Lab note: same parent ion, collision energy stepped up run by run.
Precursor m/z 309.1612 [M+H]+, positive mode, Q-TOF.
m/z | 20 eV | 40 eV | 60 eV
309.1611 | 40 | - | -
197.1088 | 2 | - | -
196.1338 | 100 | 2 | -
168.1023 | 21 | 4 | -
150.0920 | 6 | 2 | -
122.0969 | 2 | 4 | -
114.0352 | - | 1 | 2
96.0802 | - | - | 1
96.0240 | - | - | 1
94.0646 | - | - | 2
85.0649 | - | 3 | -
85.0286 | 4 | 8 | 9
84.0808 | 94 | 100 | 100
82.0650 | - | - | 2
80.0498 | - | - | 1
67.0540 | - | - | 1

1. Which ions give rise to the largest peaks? 168.1023 C9H14NO2+; 84.0808 C5H10N+
2. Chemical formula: C16H21FN2O3
3. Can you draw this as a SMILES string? CCOC1CC1C(=O)N1CCCC(Oc2ncccc2F)C1
